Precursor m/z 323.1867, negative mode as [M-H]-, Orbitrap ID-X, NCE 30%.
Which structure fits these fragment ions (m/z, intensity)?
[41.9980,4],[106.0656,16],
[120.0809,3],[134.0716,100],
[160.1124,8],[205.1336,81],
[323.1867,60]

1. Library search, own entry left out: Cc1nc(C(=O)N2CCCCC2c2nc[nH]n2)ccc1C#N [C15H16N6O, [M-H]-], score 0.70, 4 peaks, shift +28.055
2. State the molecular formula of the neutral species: C19H24N4O
3. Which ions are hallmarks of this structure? 41.9980 = cyanate
4. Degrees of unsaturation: 10
5. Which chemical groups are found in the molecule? amide, aniline nitrogen, benzene ring, pyridine
6. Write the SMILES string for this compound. CCC(Nc1ccc(C)cc1C)C(=O)NN=Cc1cccc(C)n1
7. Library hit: 2-(2,4-dimethylanilino)-N'-[(6-methyl-2-pyridinyl)methylene]butanohydrazide
